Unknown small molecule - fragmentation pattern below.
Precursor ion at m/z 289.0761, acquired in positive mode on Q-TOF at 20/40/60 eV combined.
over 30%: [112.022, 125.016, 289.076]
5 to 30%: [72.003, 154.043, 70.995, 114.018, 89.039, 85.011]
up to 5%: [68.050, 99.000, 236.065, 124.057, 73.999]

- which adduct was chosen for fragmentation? [M+H]+
- Elemental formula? C13H12N4O2S
- Annotated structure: Cc1csc(Cn2c(=O)c(C#N)cn(C3CC3)c2=O)n1
